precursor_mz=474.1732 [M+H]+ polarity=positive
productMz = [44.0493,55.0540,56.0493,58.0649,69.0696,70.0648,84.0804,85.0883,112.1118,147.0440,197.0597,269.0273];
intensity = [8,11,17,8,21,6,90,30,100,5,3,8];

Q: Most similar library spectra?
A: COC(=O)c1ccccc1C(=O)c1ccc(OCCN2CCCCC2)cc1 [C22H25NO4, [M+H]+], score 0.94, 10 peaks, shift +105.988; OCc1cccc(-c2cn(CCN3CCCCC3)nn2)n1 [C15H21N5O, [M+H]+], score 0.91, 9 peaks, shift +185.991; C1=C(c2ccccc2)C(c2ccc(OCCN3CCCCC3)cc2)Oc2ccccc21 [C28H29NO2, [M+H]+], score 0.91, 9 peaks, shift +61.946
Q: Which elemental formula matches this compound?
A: C28H27NO4S
Q: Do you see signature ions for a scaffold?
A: 84.0804 = tetrahydropyridinium (piperidine type)
Q: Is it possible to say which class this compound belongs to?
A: Carbonyl compounds
Q: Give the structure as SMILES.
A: O=C(c1ccc(OCCN2CCCCC2)cc1)c1c(-c2ccc(O)cc2)sc2cc(O)ccc12
Q: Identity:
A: raloxifene
Q: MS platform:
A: Orbitrap ID-X
Q: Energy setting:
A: 60% (normalized)
